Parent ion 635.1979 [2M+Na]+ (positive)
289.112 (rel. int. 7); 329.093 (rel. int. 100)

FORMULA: C15H18N2O3S
PRECURSOR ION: C30H36N4NaO6S2+
FRAGMENTS: 329.093 C15H18N2NaO3S+
INSTRUMENT: Bruker timsTOF Pro 2
COLLISION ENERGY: 20 eV
CCS: 241.5
